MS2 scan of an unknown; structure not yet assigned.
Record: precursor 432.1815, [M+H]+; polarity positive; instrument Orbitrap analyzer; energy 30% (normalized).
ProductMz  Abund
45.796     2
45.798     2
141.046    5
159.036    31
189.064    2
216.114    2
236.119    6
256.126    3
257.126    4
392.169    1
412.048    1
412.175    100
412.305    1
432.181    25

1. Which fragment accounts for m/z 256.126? C12H16F2N3O+
2. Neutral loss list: FH (hydrogen fluoride) to 412.175
3. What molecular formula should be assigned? C19H22F5N5O
4. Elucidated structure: CN(CC1CCN(C(=O)c2cn(C)nc2C(F)F)CC1)c1cc(C(F)(F)F)ccn1
